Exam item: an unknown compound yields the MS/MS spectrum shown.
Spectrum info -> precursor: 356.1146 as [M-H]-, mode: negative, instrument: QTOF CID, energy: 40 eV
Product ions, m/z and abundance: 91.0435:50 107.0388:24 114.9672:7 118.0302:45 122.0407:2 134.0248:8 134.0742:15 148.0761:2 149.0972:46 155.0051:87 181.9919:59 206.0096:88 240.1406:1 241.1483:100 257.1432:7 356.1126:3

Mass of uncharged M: 357.1210. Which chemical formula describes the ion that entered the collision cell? C17H20F2NO3S-. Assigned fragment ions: 206.0096 C7H6F2NO2S-; 181.9919 C7H4NO3S-; 155.0051 C6H5NO2S-; 149.0972 C10H13O-; 118.0302 C7H4NO-. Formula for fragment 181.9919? C7H4NO3S-. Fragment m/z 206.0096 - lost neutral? C10H14O. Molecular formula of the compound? C17H21F2NO3S. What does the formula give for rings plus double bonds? 7. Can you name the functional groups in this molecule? amide; sulfone; benzene ring. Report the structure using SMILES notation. CC(C)=CC1C(C(=O)Nc2ccc(S(=O)(=O)C(F)F)cc2)C1(C)C.
